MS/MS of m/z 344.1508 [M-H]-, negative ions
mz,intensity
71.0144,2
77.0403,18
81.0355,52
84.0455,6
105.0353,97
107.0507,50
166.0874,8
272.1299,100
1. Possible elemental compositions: C10H25F2N7S2 (0.0 ppm), C12H29ClN3O4P (-1.0 ppm), C19H23NO5 (+1.3 ppm), C9H22ClF2N9O (-6.7 ppm); 50 CHNOPSFCl formulas within 10 ppm
2. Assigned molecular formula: C19H23NO5
3. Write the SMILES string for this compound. Cc1ccc(C2COCCN2Cc2ccc(OC(C)C(=O)O)cc2)o1
4. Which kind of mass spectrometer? Bruker timsTOF Pro 2
5. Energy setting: 40 eV
6. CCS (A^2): 184.5
